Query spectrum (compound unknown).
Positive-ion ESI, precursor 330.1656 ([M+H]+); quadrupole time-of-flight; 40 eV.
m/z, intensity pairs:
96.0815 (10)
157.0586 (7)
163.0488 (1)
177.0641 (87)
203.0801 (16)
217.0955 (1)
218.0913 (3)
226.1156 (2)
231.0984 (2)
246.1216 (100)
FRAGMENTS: 246.1216 C11H15F3N3+, 203.0801 C9H10F3N2+, 177.0641 C7H8F3N2+, 157.0586 C7H7F2N2+, 96.0815 C6H10N+
FORMULA: C13H18F3N7
GROUPS: tertiary amine, piperidine, imidazole, trifluoromethyl
NAME: 1-[(1-methyl-1H-1,2,3,4-tetrazol-5-yl)methyl]-3-[1-methyl-4-(trifluoromethyl)-1H-imidazol-2-yl]piperidine
SMILES: Cn1cc(C(F)(F)F)nc1C1CCCN(Cc2nnnn2C)C1
